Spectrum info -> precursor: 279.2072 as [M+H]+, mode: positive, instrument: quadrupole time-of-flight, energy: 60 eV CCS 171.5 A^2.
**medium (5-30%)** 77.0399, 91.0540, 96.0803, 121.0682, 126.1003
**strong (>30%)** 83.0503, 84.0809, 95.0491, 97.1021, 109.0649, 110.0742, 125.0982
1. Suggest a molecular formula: C16H26N2O2
2. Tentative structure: CC1(C)C(C(=O)NC2CCC(=O)NC23CCC3)C1(C)C
3. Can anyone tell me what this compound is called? 2,2,3,3-tetramethyl-N-{6-oxo-5-azaspiro[3.5]nonan-9-yl}cyclopropane-1-carboxamide
